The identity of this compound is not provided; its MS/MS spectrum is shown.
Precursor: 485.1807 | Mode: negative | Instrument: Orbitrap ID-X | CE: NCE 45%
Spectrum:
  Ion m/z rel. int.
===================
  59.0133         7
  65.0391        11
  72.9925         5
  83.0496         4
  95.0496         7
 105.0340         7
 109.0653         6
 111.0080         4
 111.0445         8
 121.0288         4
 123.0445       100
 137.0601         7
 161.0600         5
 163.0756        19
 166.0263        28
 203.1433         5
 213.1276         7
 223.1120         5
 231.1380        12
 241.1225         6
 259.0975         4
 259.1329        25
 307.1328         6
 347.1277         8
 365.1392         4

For [M-H]- the neutral molecule weighs 485.1807 + 1.0073 = 486.1880.
Candidates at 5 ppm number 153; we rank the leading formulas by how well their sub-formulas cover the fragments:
C27H31FO5S +0.7 ppm, 100%
C19H27FN6O8 +1.1 ppm, 100%
C26H30O9 -2.1 ppm, 100%
C25H33F3O2S2 +1.2 ppm, 99%
C18H33F2N4O5PS +0.5 ppm, 98%
Result: C26H30O9 (-2.1 ppm, RDBE 12). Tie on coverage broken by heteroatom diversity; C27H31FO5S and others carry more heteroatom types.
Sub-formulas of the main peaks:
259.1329 C16H19O3-, loss of C10H10O6
231.1380 C15H19O2-, loss of C11H10O7
166.0263 C8H6O4-, loss of C18H23O5
163.0756 C10H11O2-, loss of C16H18O7
123.0445 C7H7O2-, loss of C19H22O7
111.0445 C6H7O2-, loss of C20H22O7
65.0391 C5H5-, loss of C21H24O9
Identified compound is Rutaevin; C26H30O9; CC1(C)OC2CC(=O)OCC23C1C(=O)C(O)C1(C)C3CCC2(C)C(c3ccoc3)OC(=O)C3OC321
Mirror-image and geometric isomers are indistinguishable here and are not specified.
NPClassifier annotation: Terpenoids > Triterpenoids
